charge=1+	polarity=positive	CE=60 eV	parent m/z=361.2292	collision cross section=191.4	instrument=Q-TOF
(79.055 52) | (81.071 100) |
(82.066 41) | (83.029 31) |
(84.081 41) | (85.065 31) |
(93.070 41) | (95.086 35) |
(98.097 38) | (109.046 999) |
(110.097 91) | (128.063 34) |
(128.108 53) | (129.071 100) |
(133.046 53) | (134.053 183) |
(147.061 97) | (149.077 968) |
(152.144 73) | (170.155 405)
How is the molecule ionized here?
[M+H]+
Elemental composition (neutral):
C21H29FN2O2
Structure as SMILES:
O=C(NC1CCCc2c(F)cccc21)N1CCC(C2CCCCO2)CC1
Which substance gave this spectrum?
N-(5-fluoro-1,2,3,4-tetrahydronaphthalen-1-yl)-4-(oxan-2-yl)piperidine-1-carboxamide
